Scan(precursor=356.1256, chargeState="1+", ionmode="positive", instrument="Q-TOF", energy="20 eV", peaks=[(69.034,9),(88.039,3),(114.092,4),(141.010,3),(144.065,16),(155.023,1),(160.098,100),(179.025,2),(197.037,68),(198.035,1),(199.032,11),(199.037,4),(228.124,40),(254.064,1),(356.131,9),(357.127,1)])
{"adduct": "[M+H]+", "formula": "C17H22ClNO5", "smiles": "O=C(O)CN(C(=O)CCCOc1ccccc1Cl)C1CCOCC1"}
